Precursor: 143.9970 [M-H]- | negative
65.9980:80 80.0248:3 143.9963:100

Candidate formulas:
C4H4ClN3O (-0.1 ppm)
Anyone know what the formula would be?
C4H4ClN3O
What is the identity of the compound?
3-Amino-6-chloropyridazin-4-ol
Deduced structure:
Nc1n[nH]c(Cl)cc1=O
Instrument:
Orbitrap ID-X
CE:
30% (normalized)
